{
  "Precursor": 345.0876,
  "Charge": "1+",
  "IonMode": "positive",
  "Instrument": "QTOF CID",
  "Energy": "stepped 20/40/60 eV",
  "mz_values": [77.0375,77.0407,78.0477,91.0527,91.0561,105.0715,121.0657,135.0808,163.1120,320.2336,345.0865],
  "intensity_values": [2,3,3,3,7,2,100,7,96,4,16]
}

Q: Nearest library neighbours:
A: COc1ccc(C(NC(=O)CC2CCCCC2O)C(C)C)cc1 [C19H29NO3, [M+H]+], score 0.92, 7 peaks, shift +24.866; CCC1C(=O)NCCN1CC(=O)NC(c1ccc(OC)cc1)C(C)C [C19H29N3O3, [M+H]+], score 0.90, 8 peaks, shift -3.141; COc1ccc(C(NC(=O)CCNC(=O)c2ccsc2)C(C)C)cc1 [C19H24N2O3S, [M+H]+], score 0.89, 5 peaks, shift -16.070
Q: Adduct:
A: [M+Na]+
Q: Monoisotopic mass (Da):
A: 322.0987
Q: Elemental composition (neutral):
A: C15H18N2O4S
Q: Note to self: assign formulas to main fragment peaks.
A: 135.0808 C9H11O+; 121.0657 C8H9O+; 78.0477 C6H6+
Q: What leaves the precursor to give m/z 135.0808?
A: C6H7N2NaO3S
Q: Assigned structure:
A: CCc1ccc(C(COC)NC(=O)c2cc(C(N)=O)cs2)o1
Q: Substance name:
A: N2-[1-(5-ethylfuran-2-yl)-2-methoxyethyl]thiophene-2,4-dicarboxamide
